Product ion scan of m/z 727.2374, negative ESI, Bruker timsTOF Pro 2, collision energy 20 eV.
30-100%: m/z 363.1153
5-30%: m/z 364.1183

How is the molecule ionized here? [2M-H]-
Which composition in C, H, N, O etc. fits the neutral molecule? C21H17FN2O3
Assigned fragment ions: 363.1153 C21H16FN2O3-
